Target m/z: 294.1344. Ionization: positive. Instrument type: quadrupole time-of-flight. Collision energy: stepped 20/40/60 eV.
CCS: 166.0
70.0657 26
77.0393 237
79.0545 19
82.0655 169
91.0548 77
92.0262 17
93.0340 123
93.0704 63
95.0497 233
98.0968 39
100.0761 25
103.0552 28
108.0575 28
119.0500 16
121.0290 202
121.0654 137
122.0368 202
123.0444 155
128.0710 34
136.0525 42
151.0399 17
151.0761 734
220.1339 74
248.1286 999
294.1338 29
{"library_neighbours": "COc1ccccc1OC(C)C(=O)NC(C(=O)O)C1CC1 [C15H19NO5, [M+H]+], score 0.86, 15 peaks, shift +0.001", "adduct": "[M+H]+", "candidate_formulas": "C15H19NO5 (+2.7 ppm), C8H17ClFN9 (-2.8 ppm), C10H20ClN5O3 (+5.7 ppm), C9H20N5O4P (+6.3 ppm), C8H19F4N5S (-8.9 ppm); 23 CHNOPSFCl formulas within 10 ppm", "formula": "C15H19NO5", "rdbe": "7", "smiles": "CCOc1ccccc1OCC(=O)NC1(C(=O)O)CCC1"}
